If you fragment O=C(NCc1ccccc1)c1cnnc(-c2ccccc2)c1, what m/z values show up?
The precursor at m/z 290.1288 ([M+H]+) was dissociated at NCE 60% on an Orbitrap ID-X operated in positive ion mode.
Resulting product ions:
54.0337, 19
65.0384, 5
91.0541, 100 = C7H7+
95.0490, 4
103.0541, 5
104.0493, 3 = C7H6N+
106.0649, 4 = C7H8N+
115.0541, 3
117.0572, 5 = C8H7N+
128.0494, 7
128.0619, 4
130.0651, 24
140.0495, 4 = C10H6N+
146.0600, 4
155.0602, 4 = C10H7N2+
156.0681, 12 = C10H8N2+
157.0759, 33 = C10H9N2+
158.0599, 7
185.0711, 4 = C11H9N2O+
